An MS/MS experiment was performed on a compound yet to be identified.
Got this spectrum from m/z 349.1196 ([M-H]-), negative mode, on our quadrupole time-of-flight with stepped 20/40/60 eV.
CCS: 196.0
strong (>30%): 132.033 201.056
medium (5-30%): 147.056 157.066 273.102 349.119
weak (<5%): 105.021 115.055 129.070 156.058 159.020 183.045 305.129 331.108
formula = C20H18N2O4
smiles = COc1ccc(C#N)cc1NC(=O)CC1(C(=O)O)Cc2ccccc2C1
